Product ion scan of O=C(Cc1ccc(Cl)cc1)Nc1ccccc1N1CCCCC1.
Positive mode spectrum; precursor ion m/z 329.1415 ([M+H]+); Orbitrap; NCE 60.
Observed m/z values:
m/z 186.1150 i 5
m/z 185.1071 i 3
m/z 177.1384 i 26
m/z 176.1307 i 3
m/z 175.1228 i 15
m/z 173.1071 i 3
m/z 171.0915 i 7
m/z 157.0756 i 3
m/z 147.0914 i 3
m/z 139.0306 i 4
m/z 132.0678 i 2
m/z 125.0148 i 100
m/z 121.0756 i 8
m/z 119.0600 i 8
m/z 108.0678 i 3
m/z 107.0600 i 2
